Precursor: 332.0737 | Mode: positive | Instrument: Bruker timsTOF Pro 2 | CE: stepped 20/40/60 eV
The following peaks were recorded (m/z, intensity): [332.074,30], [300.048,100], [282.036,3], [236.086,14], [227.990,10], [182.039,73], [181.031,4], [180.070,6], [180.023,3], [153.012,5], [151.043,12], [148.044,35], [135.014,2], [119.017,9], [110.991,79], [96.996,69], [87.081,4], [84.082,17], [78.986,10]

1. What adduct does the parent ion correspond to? [M+H]+
2. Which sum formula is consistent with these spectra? C12H17N3O4S2
3. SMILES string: C(C)C(CS(=O)(=O)NCc1noc(-c2cccs2)n1)OC
